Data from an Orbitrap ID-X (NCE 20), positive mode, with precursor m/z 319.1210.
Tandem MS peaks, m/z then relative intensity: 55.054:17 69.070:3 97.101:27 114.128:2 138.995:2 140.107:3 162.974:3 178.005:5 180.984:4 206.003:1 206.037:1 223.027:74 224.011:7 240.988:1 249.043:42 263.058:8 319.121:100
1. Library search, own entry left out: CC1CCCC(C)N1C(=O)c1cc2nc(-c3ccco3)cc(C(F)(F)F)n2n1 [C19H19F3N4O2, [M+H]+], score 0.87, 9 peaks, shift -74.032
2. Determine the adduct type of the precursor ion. [M+H]+
3. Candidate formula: C17H19ClN2O2
4. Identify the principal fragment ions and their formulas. 249.043 C12H10ClN2O2+, 223.027 C10H8ClN2O2+, 97.101 C7H13+
5. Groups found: amide, benzene ring, piperidine, aryl chloride
6. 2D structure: CC1CCCC(C)N1C(=O)c1cc(-c2ccccc2Cl)on1
